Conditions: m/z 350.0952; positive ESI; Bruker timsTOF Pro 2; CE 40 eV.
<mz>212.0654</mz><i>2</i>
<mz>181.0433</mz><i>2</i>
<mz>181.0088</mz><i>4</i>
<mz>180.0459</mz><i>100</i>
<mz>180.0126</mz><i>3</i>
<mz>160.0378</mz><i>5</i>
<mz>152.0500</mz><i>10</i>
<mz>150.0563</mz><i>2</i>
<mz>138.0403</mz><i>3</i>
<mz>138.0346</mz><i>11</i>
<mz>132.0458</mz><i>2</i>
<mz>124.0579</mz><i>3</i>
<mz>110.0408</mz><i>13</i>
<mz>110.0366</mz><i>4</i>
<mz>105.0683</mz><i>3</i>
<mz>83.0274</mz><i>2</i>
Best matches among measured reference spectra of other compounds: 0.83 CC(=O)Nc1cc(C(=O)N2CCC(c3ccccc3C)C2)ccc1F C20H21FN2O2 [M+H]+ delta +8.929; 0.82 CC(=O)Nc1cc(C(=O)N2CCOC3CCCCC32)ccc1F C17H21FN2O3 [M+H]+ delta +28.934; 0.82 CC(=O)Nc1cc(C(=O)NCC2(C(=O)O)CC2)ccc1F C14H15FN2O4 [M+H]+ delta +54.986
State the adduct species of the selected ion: [M+H]+
Possible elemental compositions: C13H20ClF4NOS (-3.2 ppm), C20H16NO3P (+3.3 ppm), C16H16FN3O3S (-4.9 ppm), C11H20ClN7S2 (-8.9 ppm), C13H23ClF3NS2 (-9.5 ppm); 100 CHNOPSFCl formulas within 10 ppm
Which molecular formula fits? C16H16FN3O3S
Can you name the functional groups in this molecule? amide; benzene ring; thiophene; aryl fluoride
Report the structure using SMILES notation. CC(=O)Nc1cc(C(=O)Nc2sc(C)c(C)c2C(N)=O)ccc1F
